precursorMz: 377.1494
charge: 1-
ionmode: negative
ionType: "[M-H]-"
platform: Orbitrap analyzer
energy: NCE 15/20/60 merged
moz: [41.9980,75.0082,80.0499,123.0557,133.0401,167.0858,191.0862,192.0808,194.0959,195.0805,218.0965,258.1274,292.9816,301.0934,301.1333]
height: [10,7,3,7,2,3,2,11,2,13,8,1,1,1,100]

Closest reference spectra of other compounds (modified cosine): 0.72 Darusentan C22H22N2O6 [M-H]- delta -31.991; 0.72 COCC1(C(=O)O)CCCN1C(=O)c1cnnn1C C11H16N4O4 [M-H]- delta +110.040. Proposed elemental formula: C22H22N2O4. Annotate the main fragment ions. 301.1333 C20H17N2O-; 195.0805 C14H11O-; 75.0082 C2H3O3-. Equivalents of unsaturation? 13. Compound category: Diphenylmethanes. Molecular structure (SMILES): COC(c1ccccc1)(c1ccccc1)C(Oc1nc(C)cc(C)n1)C(=O)O. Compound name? Ambrisentan.
